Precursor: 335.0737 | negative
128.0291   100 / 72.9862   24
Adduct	[M-H]-
Formula	C15H17ClN4OS
Name	1-[(4-chlorophenyl)(cyclopropyl)methyl]-3-(5-ethyl-1,3,4-thiadiazol-2-yl)urea
Smiles	C(NC(=O)Nc1nnc(CC)s1)(c1ccc(Cl)cc1)C1CC1
Instrument	Bruker timsTOF Pro 2
Collision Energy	40 eV
Ccs	195.8
